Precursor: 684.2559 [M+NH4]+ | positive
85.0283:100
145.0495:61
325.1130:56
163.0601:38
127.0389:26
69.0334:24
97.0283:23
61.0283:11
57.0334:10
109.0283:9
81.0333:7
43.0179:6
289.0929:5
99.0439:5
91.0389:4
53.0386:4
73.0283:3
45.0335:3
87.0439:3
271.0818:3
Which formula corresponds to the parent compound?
C24H42O21
Natural-product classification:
Carbohydrates; Saccharides
So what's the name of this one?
Isomaltotetraose
Any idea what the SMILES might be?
OCC1OC(OCC2OC(OCC3OC(OCC4OC(O)C(O)C(O)C4O)C(O)C(O)C3O)C(O)C(O)C2O)C(O)C(O)C1O
Name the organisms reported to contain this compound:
Lentinula edodes
Instrument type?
Orbitrap ID-X, MSn scans merged into one pseudo-MS2
CE:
NCE 15/20/40/60 merged
